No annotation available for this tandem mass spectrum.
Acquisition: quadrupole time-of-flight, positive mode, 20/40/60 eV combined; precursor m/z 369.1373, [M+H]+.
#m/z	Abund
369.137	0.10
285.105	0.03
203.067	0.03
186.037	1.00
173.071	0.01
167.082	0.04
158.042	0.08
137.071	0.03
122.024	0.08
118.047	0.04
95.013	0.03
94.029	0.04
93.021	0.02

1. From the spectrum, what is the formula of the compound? C16H18F2N4O4
2. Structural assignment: Cc1noc(C2(NC(=O)c3ccc(OCC(F)F)nc3)CCOCC2)n1
